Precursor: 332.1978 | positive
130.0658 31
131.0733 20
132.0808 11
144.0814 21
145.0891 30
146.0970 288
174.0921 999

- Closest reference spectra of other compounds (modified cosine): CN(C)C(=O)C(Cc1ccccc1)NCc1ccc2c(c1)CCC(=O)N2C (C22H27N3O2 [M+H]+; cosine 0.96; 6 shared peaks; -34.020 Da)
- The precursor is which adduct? [M+H]+
- What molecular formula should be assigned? C18H25N3O3
- Precursor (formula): C18H26N3O3+
- Translate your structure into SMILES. CC(=O)NCC1CN(Cc2ccc3c(c2)CCC(=O)N3C)CCO1
- MS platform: Bruker timsTOF Pro 2
- Collision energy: stepped 20/40/60 eV
- Collision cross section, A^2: 184.2
